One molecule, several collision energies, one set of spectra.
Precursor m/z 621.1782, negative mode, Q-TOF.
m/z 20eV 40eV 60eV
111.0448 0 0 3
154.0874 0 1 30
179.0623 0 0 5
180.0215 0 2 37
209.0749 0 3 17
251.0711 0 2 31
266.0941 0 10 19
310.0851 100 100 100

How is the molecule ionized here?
[2M-H]-
Main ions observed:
310.0851 C15H17ClNO4-; 266.0941 C14H17ClNO2-; 209.0749 C12H14ClO-; 180.0215 C9H7ClNO-; 154.0874 C8H12NO2-
Best-fit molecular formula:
C15H18ClNO4
In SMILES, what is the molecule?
CN(CC(=O)O)C(=O)C1(c2ccccc2Cl)CCOCC1
What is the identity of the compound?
2-{1-[4-(2-chlorophenyl)oxan-4-yl]-N-methylformamido}acetic acid
